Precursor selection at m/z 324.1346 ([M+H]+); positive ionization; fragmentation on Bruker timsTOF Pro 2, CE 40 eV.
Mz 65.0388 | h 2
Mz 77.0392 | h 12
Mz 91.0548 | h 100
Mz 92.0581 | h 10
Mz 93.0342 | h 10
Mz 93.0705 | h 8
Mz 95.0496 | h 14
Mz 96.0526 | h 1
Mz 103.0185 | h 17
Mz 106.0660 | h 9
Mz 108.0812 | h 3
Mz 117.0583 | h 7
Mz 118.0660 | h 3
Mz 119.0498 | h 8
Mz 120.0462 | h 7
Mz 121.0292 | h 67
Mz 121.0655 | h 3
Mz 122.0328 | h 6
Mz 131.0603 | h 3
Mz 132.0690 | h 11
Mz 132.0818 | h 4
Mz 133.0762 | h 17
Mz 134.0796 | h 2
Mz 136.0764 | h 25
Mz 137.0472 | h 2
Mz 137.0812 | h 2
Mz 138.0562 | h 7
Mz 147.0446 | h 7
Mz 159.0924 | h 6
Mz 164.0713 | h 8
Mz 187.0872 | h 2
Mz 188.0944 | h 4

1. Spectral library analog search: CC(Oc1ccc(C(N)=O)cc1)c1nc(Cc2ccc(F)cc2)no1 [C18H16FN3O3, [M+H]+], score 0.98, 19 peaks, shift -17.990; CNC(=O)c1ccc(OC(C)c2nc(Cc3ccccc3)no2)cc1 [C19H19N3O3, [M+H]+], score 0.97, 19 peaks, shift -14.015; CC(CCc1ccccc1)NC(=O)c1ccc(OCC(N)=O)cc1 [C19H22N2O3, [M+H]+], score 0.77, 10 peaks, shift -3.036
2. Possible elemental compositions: C18H17N3O3 (+1.0 ppm), C17H22ClNO3 (-4.6 ppm), C12H22ClN3O5 (+7.8 ppm); 44 CHNOPSFCl formulas within 10 ppm
3. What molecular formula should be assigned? C18H17N3O3
4. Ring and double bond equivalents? 12
5. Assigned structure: CC(Oc1ccc(C(N)=O)cc1)c1nc(Cc2ccccc2)no1
